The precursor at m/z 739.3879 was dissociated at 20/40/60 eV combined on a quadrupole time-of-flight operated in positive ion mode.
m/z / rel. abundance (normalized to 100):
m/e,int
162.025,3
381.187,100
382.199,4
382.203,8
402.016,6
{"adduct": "[2M+Na]+", "formula": "C19H26N4O3", "precursor_ion": "C38H52N8NaO6+"}
